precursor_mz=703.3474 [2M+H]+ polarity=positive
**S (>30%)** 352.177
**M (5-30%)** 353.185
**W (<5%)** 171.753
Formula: C19H21N5O2
Fragments: 352.177 C19H22N5O2+
Rdbe: 12
Instrument: Bruker timsTOF Pro 2
Collision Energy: 20 eV
Ccs: 270.8
